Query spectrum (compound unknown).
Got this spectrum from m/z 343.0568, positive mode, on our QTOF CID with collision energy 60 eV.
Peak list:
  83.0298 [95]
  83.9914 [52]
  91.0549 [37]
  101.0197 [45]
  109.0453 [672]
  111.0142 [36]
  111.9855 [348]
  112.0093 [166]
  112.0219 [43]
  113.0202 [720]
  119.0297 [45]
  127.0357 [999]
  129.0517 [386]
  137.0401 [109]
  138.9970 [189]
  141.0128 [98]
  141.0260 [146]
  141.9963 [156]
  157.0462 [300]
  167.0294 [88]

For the [M+H]+ case the neutral comes to 343.0568 - 1.0073 = 342.0495 Da.
formula_candidates=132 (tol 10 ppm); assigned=C14H12F2N2O4S; error=+2.7 ppm; rdbe=9
Major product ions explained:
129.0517 C7H7F2+, loss of C7H6N2O4S
127.0357 C7H5F2+, loss of C7H8N2O4S
113.0202 C6H3F2+, loss of C8H10N2O4S
111.9855 C4H2NOS+, loss of C10H11F2NO3
109.0453 C7H6F+, loss of C7H7FN2O4S; fluorobenzyl
The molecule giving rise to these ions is CC(Oc1ccc(F)c(F)c1)C(=O)NCc1nc(C(=O)O)cs1 (C14H12F2N2O4S).
